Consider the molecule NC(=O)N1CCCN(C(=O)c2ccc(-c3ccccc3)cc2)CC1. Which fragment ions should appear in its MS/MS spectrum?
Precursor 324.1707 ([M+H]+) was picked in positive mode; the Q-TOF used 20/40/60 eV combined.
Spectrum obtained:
strong (>30%): 181.0653 [C13H9O+] 153.0701 [C12H9+] 152.0625 [C12H8+]
medium (5-30%): 324.1709 [C19H22N3O2+] 281.1653 [C18H21N2O+] 151.0546 [C12H7+]
weak (<5%): 307.1442 [C19H19N2O2+]
Collision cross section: 180.1
